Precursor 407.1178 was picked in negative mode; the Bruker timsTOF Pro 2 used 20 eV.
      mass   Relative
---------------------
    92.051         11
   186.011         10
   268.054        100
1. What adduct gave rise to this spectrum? [M+HCOO]-
2. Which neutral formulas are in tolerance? C19H20ClFN2O2 (-0.4 ppm), C14H21Cl2FN6 (+2.0 ppm), C9H24Cl2N8OS (+6.9 ppm); 107 CHNOPSFCl formulas within 10 ppm
3. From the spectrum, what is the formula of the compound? C19H20ClFN2O2
4. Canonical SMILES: O=C(Cc1ccc(F)cc1Cl)N1CCC(O)(Cc2ccncc2)CC1
